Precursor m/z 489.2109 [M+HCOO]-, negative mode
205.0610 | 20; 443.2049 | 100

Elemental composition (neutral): C21H28N6O5. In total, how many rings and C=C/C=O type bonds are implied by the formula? 11. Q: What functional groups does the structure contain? amide; nitro; urea; benzene ring; morpholine; pyrazole. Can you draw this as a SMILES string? CCC(NC(=O)Nc1cnn(CC(=O)N2CC(C)OC(C)C2)c1)c1cccc([N+](=O)[O-])c1. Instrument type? Orbitrap ID-X. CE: 15% (normalized).
